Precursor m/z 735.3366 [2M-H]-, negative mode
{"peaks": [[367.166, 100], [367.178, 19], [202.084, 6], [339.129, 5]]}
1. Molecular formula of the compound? C21H24N2O4
2. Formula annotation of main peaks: 367.166 C21H23N2O4-
3. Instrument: Bruker timsTOF Pro 2
4. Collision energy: 40 eV
5. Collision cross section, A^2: 267.6
